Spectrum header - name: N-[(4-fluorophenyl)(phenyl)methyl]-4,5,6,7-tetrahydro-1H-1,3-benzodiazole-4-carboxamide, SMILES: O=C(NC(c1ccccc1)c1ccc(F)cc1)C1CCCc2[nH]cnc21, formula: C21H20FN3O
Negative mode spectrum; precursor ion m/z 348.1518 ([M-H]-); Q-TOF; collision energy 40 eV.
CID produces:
BIG PEAKS (over 30%): [93.046 [C5H5N2-] 121.077 [C7H9N2-]]
MID-SIZE PEAKS (5 to 30%): [119.061 [C7H7N2-] 163.075 [C8H9N3O-] 348.152 [C21H19FN3O-] 162.067 [C8H8N3O-] 147.056 [C8H7N2O-] 102.035 [C7H4N-]]
SMALL PEAKS (up to 5%): [226.066 95.030 [C6H4F-] 120.025 [C7H3FN-] 210.073 [C14H9FN-]]
Ion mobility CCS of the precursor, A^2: 186.5
